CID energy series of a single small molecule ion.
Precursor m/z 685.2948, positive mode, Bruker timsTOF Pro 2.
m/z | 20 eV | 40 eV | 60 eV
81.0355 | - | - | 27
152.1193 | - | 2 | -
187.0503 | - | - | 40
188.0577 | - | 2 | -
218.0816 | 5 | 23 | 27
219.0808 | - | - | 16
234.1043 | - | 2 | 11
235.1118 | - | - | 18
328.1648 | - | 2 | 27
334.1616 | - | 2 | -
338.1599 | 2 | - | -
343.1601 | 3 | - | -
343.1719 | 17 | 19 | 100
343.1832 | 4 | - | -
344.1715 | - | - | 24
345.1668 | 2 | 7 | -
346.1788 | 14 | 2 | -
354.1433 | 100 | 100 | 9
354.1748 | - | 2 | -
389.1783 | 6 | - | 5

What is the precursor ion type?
[2M+Na]+
Write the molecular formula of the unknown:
C17H21N3O4
SMILES:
COc1cccn2ncc(C(=O)N3CC(C)(C)OC4COCC43)c12
